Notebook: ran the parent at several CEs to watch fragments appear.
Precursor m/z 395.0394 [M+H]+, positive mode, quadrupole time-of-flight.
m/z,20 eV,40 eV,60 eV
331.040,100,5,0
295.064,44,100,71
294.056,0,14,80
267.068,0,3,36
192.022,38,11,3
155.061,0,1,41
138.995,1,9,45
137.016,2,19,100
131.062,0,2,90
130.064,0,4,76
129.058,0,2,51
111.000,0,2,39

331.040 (C17H13Cl2N2O+) dominates at low energy and 137.016 (C8H6Cl+) at high energy.
Formula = C18H16Cl2N2O2S
Smiles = CS(=O)Cc1ccc(Cl)c(NCc2ncc(-c3cccc(Cl)c3)o2)c1
